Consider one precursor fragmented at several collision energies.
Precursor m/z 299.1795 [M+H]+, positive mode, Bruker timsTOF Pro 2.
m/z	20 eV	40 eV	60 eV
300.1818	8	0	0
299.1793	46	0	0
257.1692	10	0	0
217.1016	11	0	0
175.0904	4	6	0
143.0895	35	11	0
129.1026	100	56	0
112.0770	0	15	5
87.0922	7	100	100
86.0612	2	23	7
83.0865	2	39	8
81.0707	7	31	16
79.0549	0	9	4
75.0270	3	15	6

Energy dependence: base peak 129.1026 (C6H13N2O+) at low CE -> 87.0922 (C4H11N2+) at high CE.
{"fragments": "257.1692 C13H25N2OS+; 217.1016 C9H17N2O2S+; 143.0895 C8H15S+; 129.1026 C6H13N2O+; 112.0770 C6H10NO+; 87.0922 C4H11N2+; 86.0612 C4H8NO+; 83.0865 C6H11+", "formula": "C15H26N2O2S", "smiles": "CC(=O)N1CCN(C(=O)C(C)SCC2CCCC2)CC1"}
